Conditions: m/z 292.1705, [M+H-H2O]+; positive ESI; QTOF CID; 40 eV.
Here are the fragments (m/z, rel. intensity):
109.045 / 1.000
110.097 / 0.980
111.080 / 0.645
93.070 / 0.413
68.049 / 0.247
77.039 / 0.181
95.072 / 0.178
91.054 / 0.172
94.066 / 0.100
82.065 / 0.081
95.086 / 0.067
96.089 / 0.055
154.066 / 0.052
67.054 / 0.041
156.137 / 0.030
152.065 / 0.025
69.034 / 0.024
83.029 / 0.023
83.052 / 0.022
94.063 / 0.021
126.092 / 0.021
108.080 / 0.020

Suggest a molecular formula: C17H24FNO3. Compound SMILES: CCOC1CC(O)(CNC(=O)Cc2cccc(F)c2)C1(C)C.
